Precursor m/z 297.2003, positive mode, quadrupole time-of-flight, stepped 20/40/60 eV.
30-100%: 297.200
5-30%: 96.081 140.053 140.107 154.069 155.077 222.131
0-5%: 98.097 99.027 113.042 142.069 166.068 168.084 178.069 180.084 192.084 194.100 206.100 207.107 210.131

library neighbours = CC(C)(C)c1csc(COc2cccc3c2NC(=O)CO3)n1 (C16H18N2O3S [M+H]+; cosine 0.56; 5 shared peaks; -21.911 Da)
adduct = [M+H]+
candidate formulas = C16H28N2OS (+2.7 ppm), C15H30ClFO2 (+4.0 ppm), C18H26F2O (-7.3 ppm), C8H25ClN10 (-7.4 ppm), C17H29O2P (+8.5 ppm); 13 CHNOPSFCl formulas within 10 ppm
formula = C16H28N2OS
fragments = 222.131 C13H20NS+; 155.077 C8H13NS+; 140.107 C8H14NO+
groups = alcohol, tertiary amine, piperidine, thiazole
name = 3-{4-[(4-tert-butyl-1,3-thiazol-2-yl)methyl]piperidin-1-yl}propan-1-ol
smiles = CC(C)(C)c1csc(CC2CCN(CCCO)CC2)n1
